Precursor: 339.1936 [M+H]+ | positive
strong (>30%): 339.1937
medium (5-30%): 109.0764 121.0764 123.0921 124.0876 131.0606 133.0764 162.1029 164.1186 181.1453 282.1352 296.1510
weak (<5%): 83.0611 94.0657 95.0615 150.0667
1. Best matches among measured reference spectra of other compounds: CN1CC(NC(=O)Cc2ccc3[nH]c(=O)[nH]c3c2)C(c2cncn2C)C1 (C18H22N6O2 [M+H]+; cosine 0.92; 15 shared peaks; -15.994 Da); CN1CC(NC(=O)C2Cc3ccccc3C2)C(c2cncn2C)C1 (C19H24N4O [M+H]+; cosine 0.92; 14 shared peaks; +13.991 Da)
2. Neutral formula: C18H22N6O
3. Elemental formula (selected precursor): C18H23N6O+
4. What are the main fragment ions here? 282.1352 C15H16N5O+, 181.1453 C9H17N4+, 164.1186 C9H14N3+, 162.1029 C9H12N3+, 131.0606 C8H7N2+, 124.0876 C6H10N3+, 123.0921 C7H11N2+, 109.0764 C6H9N2+
5. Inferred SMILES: CN1CC(NC(=O)Cc2ccc3[nH]ncc3c2)C(c2cncn2C)C1
6. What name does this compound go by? 2-(1H-indazol-5-yl)-N-[(3S,4R)-1-methyl-4-(1-methyl-1H-imidazol-5-yl)pyrrolidin-3-yl]acetamide
7. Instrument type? Bruker timsTOF Pro 2
8. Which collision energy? stepped 20/40/60 eV
9. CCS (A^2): 188.2
